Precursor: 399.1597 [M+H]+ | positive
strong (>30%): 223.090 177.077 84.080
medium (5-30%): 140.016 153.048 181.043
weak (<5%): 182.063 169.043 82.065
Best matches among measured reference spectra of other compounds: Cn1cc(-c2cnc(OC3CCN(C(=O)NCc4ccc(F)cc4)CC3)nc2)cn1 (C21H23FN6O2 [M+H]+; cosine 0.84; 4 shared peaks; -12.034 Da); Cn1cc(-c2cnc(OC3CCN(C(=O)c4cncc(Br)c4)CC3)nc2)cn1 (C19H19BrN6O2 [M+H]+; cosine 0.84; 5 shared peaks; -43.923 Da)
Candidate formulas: C19H22N6O2S (-0.2 ppm), C10H22F4N6O6 (-3.2 ppm), C16H28F2N2O3S2 (+3.7 ppm); 69 CHNOPSFCl formulas within 5 ppm
Proposed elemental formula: C19H22N6O2S
State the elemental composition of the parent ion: C19H23N6O2S+
Predicted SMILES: Cc1ncc(CC(=O)N2CCC(Oc3ncc(-c4cnn(C)c4)cn3)CC2)s1
MS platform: Orbitrap ID-X
Energy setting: NCE 30
